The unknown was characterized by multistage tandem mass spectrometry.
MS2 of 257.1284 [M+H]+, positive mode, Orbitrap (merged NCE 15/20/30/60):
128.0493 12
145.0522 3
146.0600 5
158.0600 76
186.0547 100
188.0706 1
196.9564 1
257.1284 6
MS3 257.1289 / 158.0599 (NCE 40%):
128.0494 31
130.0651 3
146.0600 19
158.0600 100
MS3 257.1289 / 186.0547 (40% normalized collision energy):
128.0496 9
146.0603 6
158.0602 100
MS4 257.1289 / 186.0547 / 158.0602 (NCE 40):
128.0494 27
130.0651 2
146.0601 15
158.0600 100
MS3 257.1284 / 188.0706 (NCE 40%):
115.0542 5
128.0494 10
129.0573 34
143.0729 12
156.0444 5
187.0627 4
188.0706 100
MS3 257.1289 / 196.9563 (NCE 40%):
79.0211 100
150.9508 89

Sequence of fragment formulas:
C15H17N2O2+, minus C5H9NO gives C10H8NO+
C15H17N2O2+, minus C4H9N gives C11H8NO2+, minus CO gives C10H8NO+
C15H17N2O2+, minus C4H7N gives C11H10NO2+
Neutral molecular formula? C15H16N2O2
Structure, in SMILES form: CC1CN(C(=O)COc2cccc3cccnc23)C1
